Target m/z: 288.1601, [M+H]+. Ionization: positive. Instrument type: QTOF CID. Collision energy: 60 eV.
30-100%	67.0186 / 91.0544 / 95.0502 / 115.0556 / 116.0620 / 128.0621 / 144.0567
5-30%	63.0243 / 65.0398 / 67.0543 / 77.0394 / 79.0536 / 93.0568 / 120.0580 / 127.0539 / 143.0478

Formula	C17H21NO3
Smiles	COc1cccc(C2CC(O)CN2C(=O)C=C2CCC2)c1
